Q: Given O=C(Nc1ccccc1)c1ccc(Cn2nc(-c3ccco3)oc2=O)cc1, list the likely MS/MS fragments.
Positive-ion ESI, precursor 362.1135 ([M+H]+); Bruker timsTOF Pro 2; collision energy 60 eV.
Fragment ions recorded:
TALL, > 30 %:
90.0472	118.0423
MEDIUM, 5–30 %:
77.0400	89.0394	104.0499	115.0551	132.0453	167.0738	182.0969
SHORT, ≤ 5 %:
105.0349	106.0669	127.0544	141.0703	155.0862	180.0824	181.0896
CCS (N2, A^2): 196.2
